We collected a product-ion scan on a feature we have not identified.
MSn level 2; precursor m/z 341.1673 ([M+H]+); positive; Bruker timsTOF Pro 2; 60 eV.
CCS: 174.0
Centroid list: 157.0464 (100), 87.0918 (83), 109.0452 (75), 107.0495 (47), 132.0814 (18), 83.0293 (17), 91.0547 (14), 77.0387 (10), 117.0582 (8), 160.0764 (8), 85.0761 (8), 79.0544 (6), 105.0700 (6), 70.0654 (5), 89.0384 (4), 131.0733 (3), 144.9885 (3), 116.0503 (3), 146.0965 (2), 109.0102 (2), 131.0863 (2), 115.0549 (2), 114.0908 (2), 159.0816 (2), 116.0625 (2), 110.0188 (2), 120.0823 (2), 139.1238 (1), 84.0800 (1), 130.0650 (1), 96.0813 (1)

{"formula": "C17H22F2N2O3", "smiles": "CC(C)C(=O)N1CCN(C(=O)Cc2cccc(OC(F)F)c2)CC1"}
